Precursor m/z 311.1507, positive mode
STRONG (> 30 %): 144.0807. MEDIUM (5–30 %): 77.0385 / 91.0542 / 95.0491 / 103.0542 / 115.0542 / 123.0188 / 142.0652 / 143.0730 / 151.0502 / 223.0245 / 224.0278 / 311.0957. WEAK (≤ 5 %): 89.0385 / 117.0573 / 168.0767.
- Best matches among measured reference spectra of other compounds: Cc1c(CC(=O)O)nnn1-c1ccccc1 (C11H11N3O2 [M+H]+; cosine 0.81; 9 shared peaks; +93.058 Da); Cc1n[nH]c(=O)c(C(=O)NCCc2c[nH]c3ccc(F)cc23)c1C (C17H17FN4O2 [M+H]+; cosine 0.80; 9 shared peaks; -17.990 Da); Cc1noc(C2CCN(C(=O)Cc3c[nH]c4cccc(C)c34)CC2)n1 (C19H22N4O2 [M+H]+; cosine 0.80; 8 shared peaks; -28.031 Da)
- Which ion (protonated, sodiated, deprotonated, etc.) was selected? [M+H]+
- Molecular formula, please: C17H18N4O2
- Which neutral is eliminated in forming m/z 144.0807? C7H9N3O2
- 2D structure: Cc1cc2cc(CNC(=O)c3cnn4c3OCCC4)ccc2[nH]1
- Instrument: Orbitrap ID-X, MSn scans merged into one pseudo-MS2
- Energy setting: merged NCE 20/30/40/60
